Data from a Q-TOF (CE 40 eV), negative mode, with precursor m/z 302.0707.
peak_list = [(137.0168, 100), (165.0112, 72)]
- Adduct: [M-H]-
- Monoisotopic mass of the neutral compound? 303.0775
- Formula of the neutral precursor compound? C15H14ClN3O2
- Fragment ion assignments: 165.0112 C9H6ClO-, 137.0168 C8H6Cl-
- Give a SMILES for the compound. Cc1c(C(=O)NCc2cnn(C)c2)oc2ccc(Cl)cc12
